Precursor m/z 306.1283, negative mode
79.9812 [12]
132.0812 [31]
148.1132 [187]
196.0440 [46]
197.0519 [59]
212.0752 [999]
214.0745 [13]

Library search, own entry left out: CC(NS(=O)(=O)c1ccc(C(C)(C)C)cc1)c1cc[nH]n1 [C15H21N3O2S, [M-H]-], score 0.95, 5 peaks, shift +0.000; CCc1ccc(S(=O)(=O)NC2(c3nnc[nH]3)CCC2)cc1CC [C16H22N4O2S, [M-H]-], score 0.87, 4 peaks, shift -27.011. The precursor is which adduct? [M-H]-. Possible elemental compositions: C15H21N3O2S (+0.4 ppm), C8H18FN9OS (+5.4 ppm), C7H17F4N7O2 (-7.8 ppm); 31 CHNOPSFCl formulas within 10 ppm. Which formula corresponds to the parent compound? C15H21N3O2S. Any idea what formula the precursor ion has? C15H20N3O2S-. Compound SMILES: CC(NS(=O)(=O)c1ccc(C(C)(C)C)cc1)c1ncc[nH]1. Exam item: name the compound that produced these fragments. 4-tert-butyl-N-[(1R)-1-(1H-imidazol-2-yl)ethyl]benzene-1-sulfonamide. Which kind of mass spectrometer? Bruker timsTOF Pro 2. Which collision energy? 40 eV. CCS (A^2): 177.1.
